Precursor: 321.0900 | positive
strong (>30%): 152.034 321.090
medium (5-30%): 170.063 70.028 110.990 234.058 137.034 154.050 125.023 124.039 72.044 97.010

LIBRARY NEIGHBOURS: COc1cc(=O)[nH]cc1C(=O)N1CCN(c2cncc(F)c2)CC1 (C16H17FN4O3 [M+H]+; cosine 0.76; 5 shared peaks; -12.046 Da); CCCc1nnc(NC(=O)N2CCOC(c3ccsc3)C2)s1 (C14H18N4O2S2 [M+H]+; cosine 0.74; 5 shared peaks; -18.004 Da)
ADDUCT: [M+H]+
FORMULA: C15H16N2O4S
RDBE: 9
SMILES: COc1cc(=O)[nH]cc1C(=O)N1CCOC(c2ccsc2)C1
INSTRUMENT: Orbitrap ID-X
COLLISION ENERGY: NCE 20/30/60 merged
